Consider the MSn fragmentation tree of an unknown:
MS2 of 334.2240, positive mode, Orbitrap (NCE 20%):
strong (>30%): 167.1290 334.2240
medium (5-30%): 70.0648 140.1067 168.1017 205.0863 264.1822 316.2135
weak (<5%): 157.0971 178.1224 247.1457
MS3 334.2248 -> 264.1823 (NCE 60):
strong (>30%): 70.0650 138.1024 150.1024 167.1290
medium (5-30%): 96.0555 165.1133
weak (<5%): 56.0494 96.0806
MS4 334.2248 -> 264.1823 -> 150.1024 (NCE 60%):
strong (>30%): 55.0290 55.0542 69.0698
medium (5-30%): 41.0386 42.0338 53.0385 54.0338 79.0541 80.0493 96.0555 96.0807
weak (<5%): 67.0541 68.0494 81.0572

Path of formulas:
C17H28N5O2+ -(C4H6O)-> C13H22N5O+ -(C5H10N2O)-> C8H12N3+
Question: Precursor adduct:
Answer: [M+H]+
Question: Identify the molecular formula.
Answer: C17H27N5O2
Question: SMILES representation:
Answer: C1CCCn2c(nnc2CNC(=O)C2CCCN2C(=O)CCC)C1
